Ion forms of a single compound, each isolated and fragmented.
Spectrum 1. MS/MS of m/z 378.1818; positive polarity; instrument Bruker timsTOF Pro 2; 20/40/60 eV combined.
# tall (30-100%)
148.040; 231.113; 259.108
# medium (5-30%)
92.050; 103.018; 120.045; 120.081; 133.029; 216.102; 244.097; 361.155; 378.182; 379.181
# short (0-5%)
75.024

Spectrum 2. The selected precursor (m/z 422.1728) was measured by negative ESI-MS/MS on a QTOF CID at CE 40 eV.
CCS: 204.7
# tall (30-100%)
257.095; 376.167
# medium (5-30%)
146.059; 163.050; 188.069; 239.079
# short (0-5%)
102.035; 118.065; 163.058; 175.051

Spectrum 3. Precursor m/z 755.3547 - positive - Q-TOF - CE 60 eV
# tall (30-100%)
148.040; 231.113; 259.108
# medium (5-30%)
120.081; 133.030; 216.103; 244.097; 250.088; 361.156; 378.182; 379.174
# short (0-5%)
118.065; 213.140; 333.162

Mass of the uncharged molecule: 377.1745 from 378.1818 as [M+H]+; 377.1746 from 422.1728 as [M+HCOO]-; 377.1737 from 755.3547 as [2M+H]+.
formula	C22H23N3O3
fragments	from the [M+HCOO]- precursor, 376.167 C22H22N3O3-, 257.095 C14H13N2O3-, 163.050 C8H7N2O2-, 118.065 C8H8N-, 102.035 C7H4N-
smiles	NC(=O)c1cccc(C(=O)N2CCC(C(=O)N3CCc4ccccc43)CC2)c1
